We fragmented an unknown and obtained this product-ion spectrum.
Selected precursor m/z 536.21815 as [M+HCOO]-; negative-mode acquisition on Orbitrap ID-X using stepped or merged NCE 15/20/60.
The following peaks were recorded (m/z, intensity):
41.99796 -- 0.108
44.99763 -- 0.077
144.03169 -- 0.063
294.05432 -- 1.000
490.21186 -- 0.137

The [M+HCOO]- assignment implies a neutral mass of 536.21815 - 44.9982 = 491.2199 Da.
107 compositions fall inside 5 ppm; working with C23H33N5O5S (-0.6 ppm; RDBE 10).
Product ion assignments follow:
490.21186 C23H32N5O5S-, loss of formic acid from the adduct (CH2O2)
294.05432 C12H12N3O4S-, loss of C12H22N2O3
41.99796 CNO-, loss of C23H34N4O6S; cyanate
Interpreted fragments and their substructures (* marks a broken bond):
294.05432 *c1nnc(-c2ccc(S(=O)(=O)N3CCOCC3)cc2)o1
Superclass/class: Benzenoids > Benzene and substituted derivatives > Benzenesulfonamides
The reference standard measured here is N-[3-(AZEPAN-1-YL)BUTYL]-5-[4-(MORPHOLINE-4-SULFONYL)PHENYL]-1,3,4-OXADIAZOLE-2-CARBOXAMIDE, C23H33N5O5S, CC(CCNC(=O)c1nnc(-c2ccc(S(=O)(=O)N3CCOCC3)cc2)o1)N1CCCCCC1.
Note: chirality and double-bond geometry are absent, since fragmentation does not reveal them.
